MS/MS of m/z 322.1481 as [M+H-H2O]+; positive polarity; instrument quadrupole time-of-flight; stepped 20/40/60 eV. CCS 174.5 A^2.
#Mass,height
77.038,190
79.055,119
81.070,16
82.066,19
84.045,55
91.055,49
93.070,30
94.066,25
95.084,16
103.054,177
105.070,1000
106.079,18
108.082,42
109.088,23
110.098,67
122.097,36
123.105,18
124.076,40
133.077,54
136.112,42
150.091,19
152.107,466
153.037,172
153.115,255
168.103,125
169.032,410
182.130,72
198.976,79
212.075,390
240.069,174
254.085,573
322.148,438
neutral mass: 339.1504
formula: C17H25NO4S
groups: alcohol; sulfonamide; benzene ring; morpholine
smiles: Cc1ccc(S(=O)(=O)N2CCOCC2C2CCCC2O)cc1C
name: 2-[4-(3,4-dimethylbenzenesulfonyl)morpholin-3-yl]cyclopentan-1-ol
